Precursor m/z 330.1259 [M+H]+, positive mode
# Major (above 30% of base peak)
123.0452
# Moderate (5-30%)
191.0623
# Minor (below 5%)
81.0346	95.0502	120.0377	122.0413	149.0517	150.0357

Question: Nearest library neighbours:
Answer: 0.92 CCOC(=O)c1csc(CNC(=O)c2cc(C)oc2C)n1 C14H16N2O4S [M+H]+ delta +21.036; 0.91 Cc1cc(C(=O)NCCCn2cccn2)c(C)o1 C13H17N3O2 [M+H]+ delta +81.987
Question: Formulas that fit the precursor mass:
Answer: C17H16FN3O3 (+3.2 ppm), C11H18F3N3O5 (-3.7 ppm), C12H16F5N3O2 (+7.2 ppm); 56 CHNOPSFCl formulas within 10 ppm
Question: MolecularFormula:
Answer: C17H16FN3O3
Question: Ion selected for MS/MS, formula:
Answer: C17H17FN3O3+
Question: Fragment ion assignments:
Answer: 191.0623 C10H8FN2O+; 150.0357 C8H5FNO+; 149.0517 C8H6FN2+
Question: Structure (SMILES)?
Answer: c1(C)nc(C(NC(=O)c2cc(C)oc2C)c2ccccc2F)no1
Question: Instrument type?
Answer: Bruker timsTOF Pro 2
Question: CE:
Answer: 20/40/60 eV combined
Question: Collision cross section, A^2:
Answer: 175.5
